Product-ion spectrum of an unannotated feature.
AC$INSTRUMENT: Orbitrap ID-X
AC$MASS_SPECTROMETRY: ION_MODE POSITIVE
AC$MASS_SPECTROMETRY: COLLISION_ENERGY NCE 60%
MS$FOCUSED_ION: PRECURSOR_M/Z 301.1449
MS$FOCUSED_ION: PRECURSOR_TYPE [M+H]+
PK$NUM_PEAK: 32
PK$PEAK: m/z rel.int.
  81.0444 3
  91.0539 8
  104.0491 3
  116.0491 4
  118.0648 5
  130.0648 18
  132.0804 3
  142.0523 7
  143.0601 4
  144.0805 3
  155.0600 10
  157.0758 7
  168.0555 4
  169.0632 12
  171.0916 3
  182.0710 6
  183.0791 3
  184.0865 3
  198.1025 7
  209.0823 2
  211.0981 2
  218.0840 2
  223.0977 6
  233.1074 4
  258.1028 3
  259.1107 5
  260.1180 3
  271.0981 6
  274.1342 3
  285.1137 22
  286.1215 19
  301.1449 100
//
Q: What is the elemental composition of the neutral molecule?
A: C19H16N4
Q: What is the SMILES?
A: Cc1ccc(-n2c(C)nc3ncnc(-c4ccccc4)c32)cc1
Q: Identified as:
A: 8-methyl-7-(4-methylphenyl)-6-phenyl-7H-purine
